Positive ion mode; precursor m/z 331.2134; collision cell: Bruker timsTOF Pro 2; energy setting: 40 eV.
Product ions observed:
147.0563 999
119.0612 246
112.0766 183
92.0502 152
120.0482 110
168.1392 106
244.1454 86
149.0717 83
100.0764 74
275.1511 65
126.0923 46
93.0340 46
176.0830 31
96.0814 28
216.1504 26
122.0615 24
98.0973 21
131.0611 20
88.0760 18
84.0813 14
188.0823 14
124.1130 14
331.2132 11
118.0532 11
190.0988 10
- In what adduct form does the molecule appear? [M+H]+
- Identify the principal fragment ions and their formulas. 168.1392 C10H18NO+; 147.0563 C8H7N2O+; 119.0612 C7H7N2+; 112.0766 C6H10NO+; 92.0502 C6H6N+
- Fragment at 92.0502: C6H6N+
- Assigned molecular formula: C18H26N4O2
- Calc. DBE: 8
- 2D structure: CCC1CN(C(=O)c2cncnc2C2CC2)CC1N1CCOCC1
